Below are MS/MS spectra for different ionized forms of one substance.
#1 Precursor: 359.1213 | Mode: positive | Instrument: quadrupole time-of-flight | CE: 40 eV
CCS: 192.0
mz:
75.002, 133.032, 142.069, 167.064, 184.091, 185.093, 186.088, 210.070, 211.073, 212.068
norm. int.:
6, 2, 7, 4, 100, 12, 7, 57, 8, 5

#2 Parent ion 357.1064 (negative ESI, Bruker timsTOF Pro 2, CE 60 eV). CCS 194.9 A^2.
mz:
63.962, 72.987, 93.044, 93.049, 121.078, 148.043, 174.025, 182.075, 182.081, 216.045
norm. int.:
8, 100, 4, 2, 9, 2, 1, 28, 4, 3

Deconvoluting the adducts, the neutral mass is 358.1140 from 359.1213 as [M+H]+; 358.1137 from 357.1064 as [M-H]-.
{"formula": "C14H22N4O3S2", "fragments": "from the [M+H]+ precursor, 210.070 C9H12N3OS+, 184.091 C8H14N3S+, 167.064 C8H11N2S+", "smiles": "O=C(Nc1nnc(C2CCCCC2)s1)NC1CCS(=O)(=O)CC1"}
